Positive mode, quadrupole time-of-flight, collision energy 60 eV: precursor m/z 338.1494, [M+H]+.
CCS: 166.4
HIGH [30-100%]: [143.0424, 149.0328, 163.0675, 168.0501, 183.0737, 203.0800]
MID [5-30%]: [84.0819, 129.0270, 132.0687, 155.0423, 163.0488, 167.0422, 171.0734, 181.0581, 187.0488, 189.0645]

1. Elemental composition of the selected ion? C14H20F4N3O2+
2. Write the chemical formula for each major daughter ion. 171.0734 C8H9F2N2+; 132.0687 C8H8N2+; 84.0819 C5H10N+
3. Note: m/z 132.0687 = C8H8N2+
4. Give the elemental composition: C14H19F4N3O2
5. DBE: 5
6. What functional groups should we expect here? carbamate, imidazole, trifluoromethyl
7. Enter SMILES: CN(CC1CCc2nc(C(F)(F)F)cn2C1)C(=O)OCCCF
